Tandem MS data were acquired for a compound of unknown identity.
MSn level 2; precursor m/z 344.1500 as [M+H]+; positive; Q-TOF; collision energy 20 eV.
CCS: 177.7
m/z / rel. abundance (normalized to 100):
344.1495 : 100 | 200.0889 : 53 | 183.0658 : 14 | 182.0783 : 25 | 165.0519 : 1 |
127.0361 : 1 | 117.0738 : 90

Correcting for [M+H]+, the parent compound comes out at 344.1500 - 1.0073 = 343.1427 Da.
Note: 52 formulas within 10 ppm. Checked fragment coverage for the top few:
C12H21N7O3S +0.2 ppm, 100%
C17H23F2NO2S +2.8 ppm, 100%
C12H18FN7O4 +6.7 ppm, 100%
Candidates C17H23F2NO2S and C12H21N7O3S share identical fragment coverage; final call C17H23F2NO2S (+2.8 ppm, RDBE 6).
Fragment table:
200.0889 C10H12F2NO+, loss of C7H12OS
182.0783 C10H10F2N+, loss of C7H14O2S
117.0738 C6H13S+, loss of C11H11F2NO2
Each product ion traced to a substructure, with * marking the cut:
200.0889 *NC1CCOC1c1ccc(F)c(F)c1
117.0738 *C(SCC)C(C)C
The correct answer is rac-N-[(2R,3S)-2-(3,4-difluorophenyl)oxolan-3-yl]-2-(ethylsulfanyl)-3-methylbutanamide, C17H23F2NO2S, SMILES C(C)(C)C(SCC)C(=O)NC1CCOC1c1ccc(F)c(F)c1.
